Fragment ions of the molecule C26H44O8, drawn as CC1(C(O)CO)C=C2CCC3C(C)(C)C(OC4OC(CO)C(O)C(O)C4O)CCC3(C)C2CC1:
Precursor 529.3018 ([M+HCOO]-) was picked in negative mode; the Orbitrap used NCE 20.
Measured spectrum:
44.9976[100](CHO2-) 529.3017[28] 483.2960[7](C26H43O8-) 161.0446[4]
